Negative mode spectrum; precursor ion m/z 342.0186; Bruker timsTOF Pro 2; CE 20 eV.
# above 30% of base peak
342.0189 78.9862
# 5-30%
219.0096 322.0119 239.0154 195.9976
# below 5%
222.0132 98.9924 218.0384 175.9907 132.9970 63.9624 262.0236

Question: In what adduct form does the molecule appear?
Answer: [M-H]-
Question: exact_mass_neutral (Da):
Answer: 343.0257
Question: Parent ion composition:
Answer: C12H12ClF3NO3S-
Question: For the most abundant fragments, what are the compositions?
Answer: 322.0119 C12H11ClF2NO3S-, 195.9976 C9H4ClFNO-, 78.9862 CH3O2S-
Question: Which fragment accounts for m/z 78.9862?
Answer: CH3O2S-
Question: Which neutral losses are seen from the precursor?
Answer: FH (hydrogen fluoride) to 322.0119
Question: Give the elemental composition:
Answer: C12H13ClF3NO3S
Question: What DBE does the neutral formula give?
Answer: 5
Question: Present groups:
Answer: amide, benzene ring, trifluoromethyl, aryl chloride
Question: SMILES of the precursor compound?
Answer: CS(=O)(=O)CCC(=O)NC(c1ccc(Cl)cc1)C(F)(F)F
